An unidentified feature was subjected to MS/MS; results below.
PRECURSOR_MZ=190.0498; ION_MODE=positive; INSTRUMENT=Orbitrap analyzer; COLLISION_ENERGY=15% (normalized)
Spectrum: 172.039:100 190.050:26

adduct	[M+H]+
neutral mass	189.0426
neutral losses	H2O (water) to 172.039
formula	C10H7NO3
groups	carboxylic acid, phenol, benzene ring, pyridine
smiles	O=C(O)c1ccc2cccnc2c1O
